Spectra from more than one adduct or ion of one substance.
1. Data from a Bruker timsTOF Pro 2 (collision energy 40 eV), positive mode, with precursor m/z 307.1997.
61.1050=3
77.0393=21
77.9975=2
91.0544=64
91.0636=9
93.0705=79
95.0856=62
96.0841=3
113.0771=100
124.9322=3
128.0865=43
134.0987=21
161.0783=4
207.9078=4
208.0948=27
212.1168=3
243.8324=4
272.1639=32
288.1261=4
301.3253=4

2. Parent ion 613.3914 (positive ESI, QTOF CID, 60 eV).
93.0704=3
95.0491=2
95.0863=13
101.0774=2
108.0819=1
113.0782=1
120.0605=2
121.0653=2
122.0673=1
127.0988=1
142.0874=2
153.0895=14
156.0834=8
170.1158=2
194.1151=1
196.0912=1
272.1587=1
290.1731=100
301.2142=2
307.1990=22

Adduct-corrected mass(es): 306.1924 from 307.1997 as [M+H]+; 306.1921 from 613.3914 as [2M+H]+.
Formula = C15H25F3N2O
Fragments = from the [M+H]+ precursor, 272.1639 C15H21F3N+, 128.0865 C7H11FN+, 113.0771 C7H10F+, 95.0856 C7H11+, 91.0544 C7H7+
Smiles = C(F)(F)(F)C(CC)(CC)CNC(=O)C1CC2CC(N)C2C1
Name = 6-amino-N-[2-ethyl-2-(trifluoromethyl)butyl]bicyclo[3.2.0]heptane-3-carboxamide
